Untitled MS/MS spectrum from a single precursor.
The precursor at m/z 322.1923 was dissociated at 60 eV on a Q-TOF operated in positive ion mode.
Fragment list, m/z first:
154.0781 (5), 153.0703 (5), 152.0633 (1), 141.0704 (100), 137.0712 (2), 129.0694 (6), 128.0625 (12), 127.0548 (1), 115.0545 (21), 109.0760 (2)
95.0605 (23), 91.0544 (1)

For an [M+H]+ ion, the uncharged species has mass 322.1923 - 1.0073 = 321.1850 Da.
16 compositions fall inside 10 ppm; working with C20H23N3O (+2.8 ppm; RDBE 11).
Fragments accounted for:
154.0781 C12H10+, loss of C8H14N3O
153.0703 C12H9+, loss of C8H15N3O
141.0704 C11H9+, loss of C9H15N3O
129.0694 C10H9+, loss of C10H15N3O
128.0625 C10H8+, loss of C10H16N3O
95.0605 C5H7N2+, loss of C15H17NO
Hit: 3-(1-methyl-1H-pyrazol-4-yl)-N-[1-(naphthalen-2-yl)propan-2-yl]propanamide, C20H23N3O, CC(Cc1ccc2ccccc2c1)NC(=O)CCc1cnn(C)c1
